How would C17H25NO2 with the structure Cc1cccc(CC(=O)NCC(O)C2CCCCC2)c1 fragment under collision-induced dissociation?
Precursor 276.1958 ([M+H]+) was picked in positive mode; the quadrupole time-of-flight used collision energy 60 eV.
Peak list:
105.0703	100	C8H9+
77.0391	29	C6H5+
79.0547	25	C6H7+
103.0546	20	C8H7+
83.0864	3	C6H11+
67.0548	3	C5H7+
81.0704	3	C6H9+
CCS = 170.5
